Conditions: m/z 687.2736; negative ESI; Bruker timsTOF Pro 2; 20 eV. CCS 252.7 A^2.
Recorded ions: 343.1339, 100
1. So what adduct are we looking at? [2M-H]-
2. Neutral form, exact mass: 344.1406
3. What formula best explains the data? C15H24N2O5S
